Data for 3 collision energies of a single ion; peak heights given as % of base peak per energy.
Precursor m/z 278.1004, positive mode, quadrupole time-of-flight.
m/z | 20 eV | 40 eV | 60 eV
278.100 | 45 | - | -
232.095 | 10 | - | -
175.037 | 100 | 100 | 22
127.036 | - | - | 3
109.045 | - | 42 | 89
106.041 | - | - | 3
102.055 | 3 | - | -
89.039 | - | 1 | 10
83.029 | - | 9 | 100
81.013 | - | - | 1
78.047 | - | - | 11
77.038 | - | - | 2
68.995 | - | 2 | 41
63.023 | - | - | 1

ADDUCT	[M+H]+
FRAGMENTS	175.037 C8H6F3O+; 89.039 C7H5+; 78.047 C6H6+; 68.995 CF3+
FORMULA	C12H14F3NO3
SMILES	O=C(O)C(C)N(C)Cc1cccc(OC(F)(F)F)c1
